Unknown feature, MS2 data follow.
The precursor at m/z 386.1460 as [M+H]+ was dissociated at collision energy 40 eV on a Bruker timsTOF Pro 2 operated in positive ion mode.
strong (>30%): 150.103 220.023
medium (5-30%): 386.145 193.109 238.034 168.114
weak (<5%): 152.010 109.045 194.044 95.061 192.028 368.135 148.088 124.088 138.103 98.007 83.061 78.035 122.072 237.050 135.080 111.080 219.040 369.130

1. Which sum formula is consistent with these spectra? C19H20FN5OS
2. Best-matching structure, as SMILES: CCc1nc2n(n1)CC(NC(=O)c1csc(Cc3ccc(F)cc3)n1)CC2
